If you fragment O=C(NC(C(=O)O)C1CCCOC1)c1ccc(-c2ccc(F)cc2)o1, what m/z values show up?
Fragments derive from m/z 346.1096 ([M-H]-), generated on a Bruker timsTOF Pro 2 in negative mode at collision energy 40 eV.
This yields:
M/Z: 161.0410; 302.1190; 141.0343; 189.0357; 160.0325; 187.0199; 217.0542; 163.0559; 119.0301; 191.0508; 94.0289; 275.1100
INTENSITY: 100; 13; 11; 11; 10; 9; 8; 6; 5; 3; 2; 2
annotation: C10H6FO-; C17H17FNO3-; C10H5O-; C11H6FO2-; C10H5FO-; C11H4FO2-; -; -; -; C11H8FO2-; C5H4NO-; -
Collision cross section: 188.4
